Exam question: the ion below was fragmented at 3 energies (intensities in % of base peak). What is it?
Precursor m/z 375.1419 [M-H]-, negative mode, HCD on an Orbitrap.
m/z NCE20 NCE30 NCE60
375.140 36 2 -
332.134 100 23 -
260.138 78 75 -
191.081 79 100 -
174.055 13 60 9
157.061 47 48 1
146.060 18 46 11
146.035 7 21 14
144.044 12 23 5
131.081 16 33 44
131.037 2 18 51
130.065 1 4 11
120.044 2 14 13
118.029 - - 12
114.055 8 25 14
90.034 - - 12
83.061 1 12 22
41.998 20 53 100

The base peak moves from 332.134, C15H18N5O4-, at the lowest energy to 41.998, CNO-, at the highest.
Question: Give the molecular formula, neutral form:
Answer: C16H20N6O5
Question: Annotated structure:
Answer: CC(C(=O)NC(CCCNC(N)=O)C(=O)O)n1nnc2ccccc2c1=O
